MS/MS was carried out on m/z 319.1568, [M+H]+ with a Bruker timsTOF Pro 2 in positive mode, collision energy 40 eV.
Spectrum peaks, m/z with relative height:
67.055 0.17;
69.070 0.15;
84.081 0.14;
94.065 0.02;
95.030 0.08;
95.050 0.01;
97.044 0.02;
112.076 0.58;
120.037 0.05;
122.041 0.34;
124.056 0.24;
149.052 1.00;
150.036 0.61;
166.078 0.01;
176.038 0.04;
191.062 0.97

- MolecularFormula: C16H19FN4O2
- Substructure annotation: amide; primary amine; benzene ring; aryl fluoride
- What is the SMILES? Cc1nc(C(NC(=O)C2CCC(N)C2)c2ccccc2F)no1
- Identity: 3-amino-N-[(2-fluorophenyl)(5-methyl-1,2,4-oxadiazol-3-yl)methyl]cyclopentane-1-carboxamide
